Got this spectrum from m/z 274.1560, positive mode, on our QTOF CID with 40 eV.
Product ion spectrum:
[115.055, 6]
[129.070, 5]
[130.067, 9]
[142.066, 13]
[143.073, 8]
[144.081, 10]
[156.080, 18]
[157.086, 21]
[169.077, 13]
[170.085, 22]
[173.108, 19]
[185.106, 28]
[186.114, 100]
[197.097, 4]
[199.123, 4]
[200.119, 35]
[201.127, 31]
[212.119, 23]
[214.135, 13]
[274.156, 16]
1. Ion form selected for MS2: [M+H]+
2. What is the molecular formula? C15H19N3O2
3. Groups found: amide; methoxy; aniline nitrogen; benzene ring; pyridine
4. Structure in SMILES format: COCC(=O)NCc1cc(N(C)C)nc2ccccc12
